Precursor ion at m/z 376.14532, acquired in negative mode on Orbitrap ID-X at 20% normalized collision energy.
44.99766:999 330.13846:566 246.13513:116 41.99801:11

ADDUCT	[M+HCOO]-
FORMULA	C16H21N5OS
FRAGMENTS	330.13846 C16H20N5OS-, 246.13513 C12H16N5O-
NEUTRAL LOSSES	CH2O2 (formic acid from the adduct) to 330.13846
GROUPS	amide; pyrrolidine; thiophene; pyrimidine
SMILES	Cc1nc(NCCNC(=O)c2cccs2)cc(N2CCCC2)n1
